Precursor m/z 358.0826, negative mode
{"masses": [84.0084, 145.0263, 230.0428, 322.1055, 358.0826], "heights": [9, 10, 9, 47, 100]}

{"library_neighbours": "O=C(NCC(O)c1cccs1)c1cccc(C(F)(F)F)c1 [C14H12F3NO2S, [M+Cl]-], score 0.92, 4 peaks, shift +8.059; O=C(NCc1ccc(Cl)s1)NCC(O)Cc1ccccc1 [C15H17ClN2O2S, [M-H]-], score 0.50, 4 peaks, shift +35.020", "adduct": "[M+Cl]-", "neutral_mass": "323.1133", "candidate_formulas": "C17H16F3NO2 (-0.4 ppm), C11H18FN3O7 (+1.0 ppm), C13H23FNO3PS (+3.6 ppm); 28 CHNOPSFCl formulas within 5 ppm", "formula": "C17H16F3NO2", "precursor_ion": "C17H16ClF3NO2-", "smiles": "O=C(NCC(O)Cc1ccccc1)c1cccc(C(F)(F)F)c1", "instrument": "Orbitrap ID-X", "collision_energy": "NCE 15/20/60 merged"}
